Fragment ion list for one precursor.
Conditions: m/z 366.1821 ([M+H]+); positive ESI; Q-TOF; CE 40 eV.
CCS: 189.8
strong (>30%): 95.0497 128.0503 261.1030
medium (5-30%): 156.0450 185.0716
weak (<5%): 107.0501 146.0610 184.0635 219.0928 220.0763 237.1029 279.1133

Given [M+H]+, one obtains M = 366.1821 - 1.0073 = 365.1748 Da.
Considering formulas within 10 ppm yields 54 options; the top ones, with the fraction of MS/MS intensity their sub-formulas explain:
C21H23N3O3 +2.4 ppm, 99%
C16H24ClN7O +4.8 ppm, 96%
C14H20FN9O2 +6.6 ppm, 99%
Fragment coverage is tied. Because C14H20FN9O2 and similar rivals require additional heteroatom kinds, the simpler C21H23N3O3 is chosen (+2.4 ppm; RDBE 12).
With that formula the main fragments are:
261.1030 C17H13N2O+, loss of C4H11NO2
237.1029 C15H13N2O+, loss of C6H11NO2
185.0716 C11H9N2O+, loss of C10H15NO2
156.0450 C10H6NO+, loss of C11H18N2O2
146.0610 C9H8NO+, loss of C12H16N2O2
128.0503 C9H6N+, loss of C12H18N2O3
95.0497 C6H7O+, loss of C15H17N3O2
Confirmed: Cc1ccc(C(CNC(=O)c2ccc3ccccc3n2)N2CCOCC2)o1 (C21H23N3O3).
